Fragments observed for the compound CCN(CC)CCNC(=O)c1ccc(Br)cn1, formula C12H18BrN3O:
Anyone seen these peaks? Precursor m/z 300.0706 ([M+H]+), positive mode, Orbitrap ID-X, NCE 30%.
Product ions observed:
74.0964:6 100.1121:3 182.9557:3 226.9819:100 300.0711:3
